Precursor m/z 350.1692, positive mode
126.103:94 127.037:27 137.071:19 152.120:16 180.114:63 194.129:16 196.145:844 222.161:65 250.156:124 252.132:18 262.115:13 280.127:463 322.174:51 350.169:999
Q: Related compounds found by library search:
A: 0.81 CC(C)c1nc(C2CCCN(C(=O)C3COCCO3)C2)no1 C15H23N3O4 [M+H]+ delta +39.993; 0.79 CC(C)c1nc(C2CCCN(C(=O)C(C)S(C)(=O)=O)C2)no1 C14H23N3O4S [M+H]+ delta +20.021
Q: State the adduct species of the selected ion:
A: [M+H]+
Q: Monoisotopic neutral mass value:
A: 349.1613
Q: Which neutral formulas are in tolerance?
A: C15H22F3N3O3 (+1.7 ppm), C9H23F3N7O2P (+4.7 ppm), C23H24ClN (+6.3 ppm); 50 CHNOPSFCl formulas within 10 ppm
Q: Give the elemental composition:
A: C15H22F3N3O3
Q: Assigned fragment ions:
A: 322.174 C14H23F3N3O2+, 280.127 C11H17F3N3O2+, 126.103 C6H12N3+
Q: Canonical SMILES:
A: CC(OCC(F)(F)F)C(=O)N1CCCC(c2noc(C(C)C)n2)C1
Q: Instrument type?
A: Bruker timsTOF Pro 2
Q: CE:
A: 20 eV
Q: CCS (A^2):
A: 170.4
